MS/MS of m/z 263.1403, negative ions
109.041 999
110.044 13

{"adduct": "[M-H]-", "neutral_mass": "264.1474", "formula": "C14H20N2O3", "fragments": "109.041 C5H5N2O-", "smiles": "CC(C)C1OCCCC1C(=O)Nc1ncccc1O", "instrument": "Bruker timsTOF Pro 2", "collision_energy": "40 eV", "ccs": "163.6"}
